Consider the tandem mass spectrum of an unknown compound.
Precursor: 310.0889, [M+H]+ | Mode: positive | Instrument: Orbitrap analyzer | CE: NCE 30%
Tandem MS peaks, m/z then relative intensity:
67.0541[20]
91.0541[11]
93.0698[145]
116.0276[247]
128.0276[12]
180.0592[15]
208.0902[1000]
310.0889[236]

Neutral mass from [M+H]+: 310.0889 - 1.0073 = 309.0816 Da.
Mass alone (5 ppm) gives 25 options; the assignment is C13H16ClN5S, error +0.4 ppm, RDBE 8.
How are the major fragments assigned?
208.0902 C10H14N3S+, loss of C3H3ClN2
116.0276 C3H6N3S+, loss of C10H11ClN2
93.0698 C7H9+, loss of C6H8ClN5S
Fragment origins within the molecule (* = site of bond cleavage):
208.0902 *C1CC2CCC(C1)N2c1nc(C)ns1
116.0276 *N(*)c1nc(C)ns1
Compound: Cc1nsc(N2C3CCC2CC(n2cc(Cl)cn2)C3)n1; Formula: C13H16ClN5S
